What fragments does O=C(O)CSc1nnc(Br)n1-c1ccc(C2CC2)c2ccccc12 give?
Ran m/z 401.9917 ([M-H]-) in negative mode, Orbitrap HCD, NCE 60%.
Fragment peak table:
78.9184;1.00(Br-) 176.8999;0.34(C2BrN3S-)
